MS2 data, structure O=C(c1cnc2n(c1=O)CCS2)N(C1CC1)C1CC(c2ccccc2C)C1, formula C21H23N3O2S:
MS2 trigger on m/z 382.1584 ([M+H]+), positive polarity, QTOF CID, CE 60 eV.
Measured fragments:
5-30%: 86.006 105.070 [C8H9+] 115.055 [C9H7+] 117.070 [C9H9+] 129.071 [C10H9+] 130.078 [C10H10+]. 30-100%: 113.017 [C4H5N2S+] 181.007 [C7H5N2O2S+].
